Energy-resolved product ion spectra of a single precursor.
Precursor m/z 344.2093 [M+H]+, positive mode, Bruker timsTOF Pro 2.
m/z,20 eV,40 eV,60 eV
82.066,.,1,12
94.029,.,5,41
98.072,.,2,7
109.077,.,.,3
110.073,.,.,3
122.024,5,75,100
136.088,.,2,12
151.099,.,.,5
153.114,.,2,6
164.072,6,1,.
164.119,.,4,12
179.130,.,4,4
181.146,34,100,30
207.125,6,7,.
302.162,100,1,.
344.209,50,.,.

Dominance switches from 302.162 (C15H20N5O2+) to 122.024 (C6H4NO2+) across the collision energy range.
1. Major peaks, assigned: 302.162 C15H20N5O2+; 181.146 C9H17N4+; 164.119 C9H14N3+; 136.088 C7H10N3+; 122.024 C6H4NO2+; 94.029 C5H4NO+; 82.066 C5H8N+
2. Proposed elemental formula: C18H25N5O2
3. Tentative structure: CCn1cnnc1C1CCN(C(=O)c2ccc(OC(C)C)nc2)CC1
